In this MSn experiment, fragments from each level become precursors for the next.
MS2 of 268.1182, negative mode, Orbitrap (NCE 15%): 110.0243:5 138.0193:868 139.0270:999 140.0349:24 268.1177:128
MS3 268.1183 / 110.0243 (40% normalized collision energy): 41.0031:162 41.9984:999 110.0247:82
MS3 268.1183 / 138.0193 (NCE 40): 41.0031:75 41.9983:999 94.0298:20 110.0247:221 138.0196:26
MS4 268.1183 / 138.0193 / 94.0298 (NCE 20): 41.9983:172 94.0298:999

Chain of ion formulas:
C13H18NO5-, minus C8H14O3 gives C5H4NO2-
C13H18NO5-, minus C7H14O2 gives C6H4NO3-, minus CO2 gives C5H4NO-
Determine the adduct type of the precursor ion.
[M-H]-
Which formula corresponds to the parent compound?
C13H19NO5
Annotation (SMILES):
COC(O)(CC(C)C)C1Oc2cc(C)[nH]c(=O)c2O1
